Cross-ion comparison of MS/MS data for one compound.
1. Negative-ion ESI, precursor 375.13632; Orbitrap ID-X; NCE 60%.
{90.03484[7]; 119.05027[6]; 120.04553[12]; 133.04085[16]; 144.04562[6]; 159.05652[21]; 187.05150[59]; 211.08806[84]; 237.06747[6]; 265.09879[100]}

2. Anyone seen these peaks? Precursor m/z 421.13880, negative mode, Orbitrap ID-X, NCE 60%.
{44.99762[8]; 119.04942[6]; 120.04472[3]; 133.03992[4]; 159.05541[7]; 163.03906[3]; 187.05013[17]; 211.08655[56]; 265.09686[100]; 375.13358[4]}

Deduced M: 376.1436 from 375.13632 as [M-H]-; 376.1406 from 421.13880 as [M+HCOO]-.
FORMULA: C22H20N2O4
FRAGMENTS: from the [M-H]- precursor, 265.09879 C16H13N2O2-; 211.08806 C13H11N2O-; 159.05652 C9H7N2O-; 133.04085 C7H5N2O-; 120.04553 C7H6NO-
SMILES: O=C(Nc1cccc(NC(=O)C2C3CC4OC(=O)C2C4C3)c1)c1ccccc1
NAME: 2-oxo-N-{3-[(phenylcarbonyl)amino]phenyl}hexahydro-2H-3,5-methanocyclopenta[b]furan-7-carboxamide
